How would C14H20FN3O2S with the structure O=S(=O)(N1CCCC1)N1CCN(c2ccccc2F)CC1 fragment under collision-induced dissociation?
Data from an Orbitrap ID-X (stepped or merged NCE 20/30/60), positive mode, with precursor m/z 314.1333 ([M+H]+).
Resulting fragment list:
56.0493	38
122.0398	2
138.0711	100
150.0712	3
152.0868	6
177.0823	3
179.0979	94
180.1057	20
243.0598	59
314.1331	43
